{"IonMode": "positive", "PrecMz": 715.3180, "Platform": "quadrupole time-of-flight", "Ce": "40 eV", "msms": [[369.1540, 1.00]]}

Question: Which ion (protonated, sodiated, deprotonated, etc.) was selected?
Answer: [2M+Na]+
Question: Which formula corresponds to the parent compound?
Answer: C17H22N4O4
